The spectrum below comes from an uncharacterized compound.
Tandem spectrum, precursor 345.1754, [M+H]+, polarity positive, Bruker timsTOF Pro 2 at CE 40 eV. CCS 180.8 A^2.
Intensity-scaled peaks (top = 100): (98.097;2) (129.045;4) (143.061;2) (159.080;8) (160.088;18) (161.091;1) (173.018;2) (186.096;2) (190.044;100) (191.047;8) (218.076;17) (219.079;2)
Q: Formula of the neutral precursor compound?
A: C18H24N4OS
Q: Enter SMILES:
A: CC(SCc1nc(N)c2ccccc2n1)C(=O)N1CCCCCC1
